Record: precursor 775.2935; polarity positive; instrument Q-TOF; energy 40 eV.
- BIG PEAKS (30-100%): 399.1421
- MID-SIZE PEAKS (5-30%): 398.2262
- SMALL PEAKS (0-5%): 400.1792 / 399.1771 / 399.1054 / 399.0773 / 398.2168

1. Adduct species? [2M+Na]+
2. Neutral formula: C21H20N4O3
3. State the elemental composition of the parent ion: C42H40N8NaO6+
